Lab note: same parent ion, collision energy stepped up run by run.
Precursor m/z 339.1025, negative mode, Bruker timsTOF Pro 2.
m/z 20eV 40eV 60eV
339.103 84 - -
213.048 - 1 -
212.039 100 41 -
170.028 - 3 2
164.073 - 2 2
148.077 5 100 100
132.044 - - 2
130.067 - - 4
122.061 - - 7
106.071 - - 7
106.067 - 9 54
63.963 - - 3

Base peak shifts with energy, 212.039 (C9H10NO3S-) first, then 148.077 (C9H10NO-) at the top of the ramp.
Adduct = [M-H]-
Formula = C15H20N2O5S
Smiles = CC(=O)Nc1cc(S(=O)(=O)N2CCCCC2C(=O)O)ccc1C
